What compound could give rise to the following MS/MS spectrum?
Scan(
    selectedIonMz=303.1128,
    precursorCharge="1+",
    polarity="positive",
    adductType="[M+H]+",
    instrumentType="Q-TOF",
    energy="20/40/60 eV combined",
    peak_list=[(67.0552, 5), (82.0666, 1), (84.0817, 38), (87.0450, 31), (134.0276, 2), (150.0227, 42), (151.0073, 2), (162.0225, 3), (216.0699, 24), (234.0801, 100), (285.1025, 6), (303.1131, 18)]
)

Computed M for [M+H]+: 303.1128 - 1.0073 = 302.1055
Of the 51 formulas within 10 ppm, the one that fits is C11H18N4O4S (+2.1 ppm, RDBE 5).
Given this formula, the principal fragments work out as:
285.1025 C11H17N4O3S+, loss of water (H2O)
234.0801 C9H16NO4S+, loss of C2H3N3
216.0699 C9H14NO3S+, loss of C2H5N3O
150.0227 C4H8NO3S+, loss of C7H11N3O
87.0450 C4H7O2+, loss of C7H12N4O2S
84.0817 C5H10N+, loss of C6H9N3O4S; tetrahydropyridinium (piperidine type)
67.0552 C5H7+, loss of C6H12N4O4S
Putative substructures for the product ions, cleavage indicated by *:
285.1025 *C(=O)CCCS(=O)(=O)N1CCCC(n2ccnn2)C1
234.0801 *C1CCCN(S(=O)(=O)CCCC(=O)O)C1
216.0699 *C(=O)CCCS(=O)(=O)N1CCCC(*)C1
87.0450 *CCCC(=O)O
These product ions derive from O=C(O)CCCS(=O)(=O)N1CCCC(n2ccnn2)C1, molecular formula C11H18N4O4S.
Caveat: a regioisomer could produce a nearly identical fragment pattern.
